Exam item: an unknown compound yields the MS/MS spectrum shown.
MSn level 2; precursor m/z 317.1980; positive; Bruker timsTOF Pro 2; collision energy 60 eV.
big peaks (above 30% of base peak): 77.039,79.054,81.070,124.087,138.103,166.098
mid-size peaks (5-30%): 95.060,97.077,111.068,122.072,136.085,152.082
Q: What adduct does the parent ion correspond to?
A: [M+H]+
Q: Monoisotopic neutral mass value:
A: 316.1899
Q: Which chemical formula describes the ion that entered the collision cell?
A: C17H25N4O2+
Q: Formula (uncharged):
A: C17H24N4O2
Q: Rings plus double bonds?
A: 8
Q: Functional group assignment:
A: amide, aniline nitrogen, morpholine, pyrimidine
Q: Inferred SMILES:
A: CN(C)c1nccc(C2CN(C(=O)C3CC3C3CC3)CCO2)n1
Q: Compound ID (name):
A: 4-(4-{[1,1'-bi(cyclopropane)]-2-carbonyl}morpholin-2-yl)-N,N-dimethylpyrimidin-2-amine
